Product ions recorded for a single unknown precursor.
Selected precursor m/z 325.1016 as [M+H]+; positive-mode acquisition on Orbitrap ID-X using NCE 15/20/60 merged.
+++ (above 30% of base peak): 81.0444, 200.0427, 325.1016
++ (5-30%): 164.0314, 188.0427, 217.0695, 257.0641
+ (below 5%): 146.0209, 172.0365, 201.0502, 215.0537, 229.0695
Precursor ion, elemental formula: C13H12F3N6O+
Which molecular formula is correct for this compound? C13H11F3N6O
Which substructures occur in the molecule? amide; pyridine; imidazole; trifluoromethyl
Output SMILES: FC(F)(F)c1ccn2c(CNC(=O)Cn3ccnc3)nnc2c1
